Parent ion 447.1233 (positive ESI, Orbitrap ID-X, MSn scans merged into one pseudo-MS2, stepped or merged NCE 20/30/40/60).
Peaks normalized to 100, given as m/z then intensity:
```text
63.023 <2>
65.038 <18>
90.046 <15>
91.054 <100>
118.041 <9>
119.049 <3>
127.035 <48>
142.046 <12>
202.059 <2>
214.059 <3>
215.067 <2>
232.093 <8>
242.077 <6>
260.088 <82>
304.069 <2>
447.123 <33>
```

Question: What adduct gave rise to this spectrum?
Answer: [M+H]+
Question: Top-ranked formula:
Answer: C22H15F5N4O
Question: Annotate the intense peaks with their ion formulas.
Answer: 260.088 C15H12F2NO+, 232.093 C14H12F2N+, 142.046 C7H6F2N+, 127.035 C7H5F2+, 91.054 C7H7+
Question: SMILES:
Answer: O=C(NCc1ccc(F)cc1F)c1ccc(Cn2c(C(F)(F)F)nc3cccnc32)cc1
Question: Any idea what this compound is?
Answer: N-[(2,4-DIFLUOROPHENYL)METHYL]-4-{[2-(TRIFLUOROMETHYL)-3H-IMIDAZO[4,5-B]PYRIDIN-3-YL]METHYL}BENZAMIDE
